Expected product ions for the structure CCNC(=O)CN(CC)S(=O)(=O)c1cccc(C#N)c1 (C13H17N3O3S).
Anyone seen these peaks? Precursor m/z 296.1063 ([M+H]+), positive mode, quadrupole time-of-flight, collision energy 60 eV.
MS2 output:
M/Z	INTENSITY
74.0152	0.03
75.0233	0.14
76.0187	0.05
102.0346	1.00
130.0409	0.10
Ion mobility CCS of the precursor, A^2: 169.2
